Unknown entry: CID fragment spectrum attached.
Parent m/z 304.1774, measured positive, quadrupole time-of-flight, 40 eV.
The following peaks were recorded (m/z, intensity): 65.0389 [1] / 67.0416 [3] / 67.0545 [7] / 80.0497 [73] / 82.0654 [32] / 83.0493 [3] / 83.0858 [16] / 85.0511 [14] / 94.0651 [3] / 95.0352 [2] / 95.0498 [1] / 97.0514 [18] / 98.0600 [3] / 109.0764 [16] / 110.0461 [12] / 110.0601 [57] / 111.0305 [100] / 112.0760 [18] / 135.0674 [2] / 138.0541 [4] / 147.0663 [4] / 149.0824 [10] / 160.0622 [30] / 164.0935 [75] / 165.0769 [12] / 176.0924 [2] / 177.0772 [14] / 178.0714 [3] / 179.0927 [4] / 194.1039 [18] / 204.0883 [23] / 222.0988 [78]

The [M+H]+ assignment implies a neutral mass of 304.1774 - 1.0073 = 303.1701 Da.
Accurate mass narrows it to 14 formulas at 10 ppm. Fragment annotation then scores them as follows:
C15H21N5O2 +2.0 ppm, 100%
C13H26N3O3P -3.5 ppm, 99%
C14H26ClN3O2 -4.1 ppm, 98%
C10H22ClN9 +4.8 ppm, 81%
C14H25NO6 +6.4 ppm, 97%
Rather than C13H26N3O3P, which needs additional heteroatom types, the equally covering C15H21N5O2 is selected (+2.0 ppm, RDBE 8).
With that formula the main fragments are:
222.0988 C9H12N5O2+, loss of C6H10
204.0883 C9H10N5O+, loss of C6H12O
164.0935 C7H10N5+, loss of C8H12O2
160.0622 C7H6N5+, loss of C8H16O2
111.0305 C3H3N4O+, loss of C12H19NO
110.0601 C6H8NO+, loss of C9H14N4O
97.0514 C3H5N4+, loss of C12H17NO2
82.0654 C5H8N+, loss of C10H14N4O2
80.0497 C5H6N+, loss of C10H16N4O2
The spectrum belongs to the C15H21N5O2 compound N#CC1(C(=O)Nc2ncn(C3CCCCC3)n2)CCOCC1.
